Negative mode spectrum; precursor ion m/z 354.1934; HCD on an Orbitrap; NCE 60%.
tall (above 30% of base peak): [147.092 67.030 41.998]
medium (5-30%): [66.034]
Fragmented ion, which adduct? [M-H]-. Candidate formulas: C19H25N5O2 (-0.4 ppm), C11H27ClFN9O (-1.2 ppm), C11H29N7O4S (+1.4 ppm); 15 CHNOPSFCl formulas within 5 ppm. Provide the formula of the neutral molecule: C19H25N5O2. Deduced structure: Cc1nc(C2CC2)nc(C)c1C(=O)NC1CC(Cn2cccn2)CC1O.
